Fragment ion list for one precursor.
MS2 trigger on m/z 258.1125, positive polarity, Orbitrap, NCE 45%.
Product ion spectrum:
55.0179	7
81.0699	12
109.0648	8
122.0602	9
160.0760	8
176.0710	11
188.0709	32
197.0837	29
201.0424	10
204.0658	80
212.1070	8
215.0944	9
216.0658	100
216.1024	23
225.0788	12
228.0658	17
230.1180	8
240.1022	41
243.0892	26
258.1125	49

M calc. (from [M+H]+): 258.1125 - 1.0073 = 257.1052 Da
Candidates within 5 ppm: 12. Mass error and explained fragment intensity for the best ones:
C15H15NO3 +0.1 ppm, 100%
C6H17FN5O3P -0.3 ppm, 98%
C13H17F2NS +1.0 ppm, 54%
C7H17ClFN5O2 -1.0 ppm, 88%
Since C15H15NO3 explains more fragment intensity than any rival, it was chosen (+0.1 ppm, RDBE 9).
Formulas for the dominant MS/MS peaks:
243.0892 C14H13NO3+, loss of a methyl radical (CH3)
240.1022 C15H14NO2+, loss of water (H2O)
228.0658 C13H10NO3+, loss of C2H6
225.0788 C14H11NO2+, loss of CH5O
216.1024 C13H14NO2+, loss of C2H2O
216.0658 C12H10NO3+, loss of C3H6
197.0837 C13H11NO+, loss of C2H5O2
188.0709 C11H10NO2+, loss of C4H6O
176.0710 C10H10NO2+, loss of C5H6O
Thus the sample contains Haplamine (C15H15NO3), drawn as COc1ccc2[nH]c(=O)c3c(c2c1)OC(C)(C)C=C3.
